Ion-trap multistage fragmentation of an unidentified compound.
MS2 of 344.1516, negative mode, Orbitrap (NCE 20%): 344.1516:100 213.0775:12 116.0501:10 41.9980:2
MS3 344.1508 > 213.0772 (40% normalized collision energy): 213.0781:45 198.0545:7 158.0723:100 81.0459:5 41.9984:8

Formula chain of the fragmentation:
C20H18N5O- -(C9H9N)-> C11H9N4O-
adduct: [M-H]-
formula: C20H19N5O
smiles: Cn1nccc1-c1ccc(CNC(=O)Cn2ccc3ccccc32)cn1
